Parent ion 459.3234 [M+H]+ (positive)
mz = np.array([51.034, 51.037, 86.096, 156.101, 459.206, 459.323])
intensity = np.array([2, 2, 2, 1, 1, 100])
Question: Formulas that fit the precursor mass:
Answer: C17H43FN8O3S (-0.4 ppm), C28H38N6 (+0.7 ppm), C20H42N8O2S (+2.1 ppm), C27H42N2O4 (+3.6 ppm), C22H40F2N6O2 (-4.3 ppm); 26 CHNOPSFCl formulas within 5 ppm
Question: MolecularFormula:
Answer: C28H38N6
Question: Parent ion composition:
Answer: C28H39N6+
Question: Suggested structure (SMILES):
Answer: c12ccc3c(ccc4c(NCCCN(C)C)cc(C)nc43)c1nc(C)cc2NCCCN(C)C
Question: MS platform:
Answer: Orbitrap ID-X
Question: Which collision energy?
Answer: NCE 20
